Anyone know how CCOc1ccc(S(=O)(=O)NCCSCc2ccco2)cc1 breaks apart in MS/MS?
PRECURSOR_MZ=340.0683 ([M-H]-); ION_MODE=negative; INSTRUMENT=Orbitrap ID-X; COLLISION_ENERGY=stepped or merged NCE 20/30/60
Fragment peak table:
[85.0110, 320], [107.0369, 45], [113.0060, 1000], [170.9985, 80], [173.0064, 42], [200.0378, 192], [260.0409, 20], [280.0645, 176], [340.0657, 362]
